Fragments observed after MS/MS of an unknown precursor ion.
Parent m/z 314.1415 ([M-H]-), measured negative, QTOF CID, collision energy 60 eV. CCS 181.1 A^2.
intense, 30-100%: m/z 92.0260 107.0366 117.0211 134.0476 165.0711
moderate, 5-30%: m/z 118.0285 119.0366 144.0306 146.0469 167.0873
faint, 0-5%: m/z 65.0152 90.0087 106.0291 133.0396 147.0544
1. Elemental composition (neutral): C19H17N5
2. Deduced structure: c1ccc(C(CNc2ncnc3nc[nH]c23)c2ccccc2)cc1
